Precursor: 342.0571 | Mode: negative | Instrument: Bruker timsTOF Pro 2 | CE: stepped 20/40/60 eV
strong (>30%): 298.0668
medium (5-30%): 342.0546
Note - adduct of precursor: [M-H]-
Candidate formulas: C8H17F3NO8P (0.0 ppm), C15H18ClNO4S (-0.4 ppm), C17H9N7S (+1.1 ppm), C14H7F2N7O2 (+4.2 ppm), C8H18Cl2F3N5S (+9.2 ppm); 100 CHNOPSFCl formulas within 10 ppm
Which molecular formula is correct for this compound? C15H18ClNO4S
Formula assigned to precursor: C15H17ClNO4S-
Output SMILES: O=C(O)c1ccc(S(=O)(=O)N2CC3CCCCC3C2)cc1Cl
